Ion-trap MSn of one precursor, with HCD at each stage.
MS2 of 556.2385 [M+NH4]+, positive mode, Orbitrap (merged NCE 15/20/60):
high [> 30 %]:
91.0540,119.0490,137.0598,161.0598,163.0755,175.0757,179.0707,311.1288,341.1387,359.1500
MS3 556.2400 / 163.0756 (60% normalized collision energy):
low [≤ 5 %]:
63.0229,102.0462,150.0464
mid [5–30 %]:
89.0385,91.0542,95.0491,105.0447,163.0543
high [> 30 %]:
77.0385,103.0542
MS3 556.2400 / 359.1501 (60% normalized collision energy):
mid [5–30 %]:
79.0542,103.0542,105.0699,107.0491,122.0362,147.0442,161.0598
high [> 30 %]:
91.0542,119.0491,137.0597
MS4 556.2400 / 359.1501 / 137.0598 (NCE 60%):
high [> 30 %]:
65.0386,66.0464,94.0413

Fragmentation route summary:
C26H38NO12+, minus C16H27NO10 gives C10H11O2+
C26H38NO12+, minus C6H15NO6 gives C20H23O6+, minus C12H14O4 gives C8H9O2+
{"formula": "C26H34O12", "smiles": "OCC1OC(OC(c2ccc(OC)c(O)c2)C(CO)Oc2ccc(C=CCO)cc2OC)C(O)C(O)C1O"}
